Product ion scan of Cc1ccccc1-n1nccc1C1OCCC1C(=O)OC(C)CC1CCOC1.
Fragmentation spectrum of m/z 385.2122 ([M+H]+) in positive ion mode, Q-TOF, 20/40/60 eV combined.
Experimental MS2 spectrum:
> 30 %: m/z 273.1237 [C15H17N2O3+], 385.2126 [C22H29N2O4+]
5–30 %: m/z 113.0967 [C7H13O+], 159.0920 [C10H11N2+], 169.0769 [C11H9N2+], 182.0940, 209.1080 [C14H13N2+], 255.1134 [C15H15N2O2+]
≤ 5 %: m/z 69.0344 [C4H5O+], 95.0862 [C7H11+], 117.0589, 132.0812, 142.0655 [C10H8N+], 167.0734 [C12H9N+], 171.0920 [C11H11N2+], 183.0936 [C12H11N2+], 187.0871 [C11H11N2O+], 211.1232 [C14H15N2+], 229.1339 [C14H17N2O+], 237.1030 [C15H13N2O+]
CCS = 189.5
